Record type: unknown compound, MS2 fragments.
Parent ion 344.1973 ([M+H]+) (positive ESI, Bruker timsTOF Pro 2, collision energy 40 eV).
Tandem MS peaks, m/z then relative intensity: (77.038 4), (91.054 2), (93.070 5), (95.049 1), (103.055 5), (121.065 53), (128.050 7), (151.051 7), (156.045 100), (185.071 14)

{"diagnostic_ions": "91.054 = benzyl/tropylium, 77.038 = phenyl", "formula": "C19H25N3O3", "groups": "amide, benzene ring", "smiles": "Cc1n[nH]c(=O)c(C(=O)NCCc2ccc(OCC(C)C)cc2)c1C", "name": "5,6-dimethyl-N-{2-[4-(2-methylpropoxy)phenyl]ethyl}-3-oxo-2,3-dihydropyridazine-4-carboxamide"}
